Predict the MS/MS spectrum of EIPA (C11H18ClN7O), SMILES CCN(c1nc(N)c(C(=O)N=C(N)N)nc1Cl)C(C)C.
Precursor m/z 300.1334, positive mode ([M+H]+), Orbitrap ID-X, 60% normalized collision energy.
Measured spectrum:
100.9901:193 102.0105:41 129.0214:999 130.0652:43 135.0666:46 136.0745:35 144.0325:39 171.0434:32 171.0685:71 189.0541:96 199.0383:117 217.0492:96
